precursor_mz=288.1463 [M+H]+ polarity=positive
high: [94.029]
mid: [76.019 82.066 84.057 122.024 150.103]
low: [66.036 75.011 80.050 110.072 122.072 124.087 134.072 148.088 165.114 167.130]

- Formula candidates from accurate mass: C14H17N5O2 (+2.8 ppm), C8H19F2N5O4 (-5.2 ppm), C10H23ClFN3O3 (-7.6 ppm), C11H23F2NO3S (+8.2 ppm); 19 CHNOPSFCl formulas within 10 ppm
- Which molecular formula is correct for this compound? C14H17N5O2
- Precursor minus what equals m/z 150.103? C6H6N2O2
- In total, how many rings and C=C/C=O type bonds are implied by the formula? 9
- Output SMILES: Cn1cnnc1C1CCN(C(=O)c2cncc(O)c2)CC1
- Instrument: Bruker timsTOF Pro 2
- CE: 60 eV
- CCS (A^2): 166.1
